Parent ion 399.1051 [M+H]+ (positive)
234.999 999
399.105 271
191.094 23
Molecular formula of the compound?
C20H19ClN4OS
Ion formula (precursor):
C20H20ClN4OS+
Top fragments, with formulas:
234.999 C12H8ClOS+
Structural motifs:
amide; benzene ring; piperazine; thiophene; pyrimidine; aryl chloride
Compound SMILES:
Cc1cc(C(=O)N2CCN(c3ncccn3)CC2)sc1-c1cccc(Cl)c1
Instrument:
Bruker timsTOF Pro 2
Energy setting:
20 eV
CCS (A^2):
195.8
